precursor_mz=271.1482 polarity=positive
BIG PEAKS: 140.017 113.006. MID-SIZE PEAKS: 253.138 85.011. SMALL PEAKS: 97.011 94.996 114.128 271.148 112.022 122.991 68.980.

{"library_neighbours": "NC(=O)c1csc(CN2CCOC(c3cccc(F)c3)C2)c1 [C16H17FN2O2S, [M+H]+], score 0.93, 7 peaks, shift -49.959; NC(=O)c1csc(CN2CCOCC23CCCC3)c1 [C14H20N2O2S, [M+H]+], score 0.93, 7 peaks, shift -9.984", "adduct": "[M+H]+", "candidate_formulas": "C13H19F5 (+0.9 ppm), C10H23FN2O3S (-1.5 ppm), C13H22N2O2S (+2.7 ppm), C8H23ClN6S (+5.8 ppm), C10H20F2N2O4 (+6.7 ppm); 16 CHNOPSFCl formulas within 10 ppm", "formula": "C13H22N2O2S", "fragments": "253.138 C13H21N2OS+, 140.017 C6H6NOS+, 113.006 C5H5OS+, 97.011 C5H5S+, 85.011 C4H5S+", "rdbe": "4", "smiles": "CC(C)(O)C(NCc1cc(C(N)=O)cs1)C(C)C", "instrument": "Bruker timsTOF Pro 2", "collision_energy": "stepped 20/40/60 eV", "ccs": "167.5"}
